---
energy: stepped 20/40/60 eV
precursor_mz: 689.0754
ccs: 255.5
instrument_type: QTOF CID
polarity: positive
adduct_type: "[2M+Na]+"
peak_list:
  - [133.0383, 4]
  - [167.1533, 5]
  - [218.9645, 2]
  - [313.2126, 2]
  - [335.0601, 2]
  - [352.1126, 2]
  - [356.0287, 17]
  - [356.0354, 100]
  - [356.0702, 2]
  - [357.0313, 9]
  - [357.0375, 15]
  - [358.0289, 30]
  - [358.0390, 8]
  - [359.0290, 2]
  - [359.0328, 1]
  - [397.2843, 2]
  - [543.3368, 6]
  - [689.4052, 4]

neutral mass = 333.0438
formula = C13H16ClNO5S
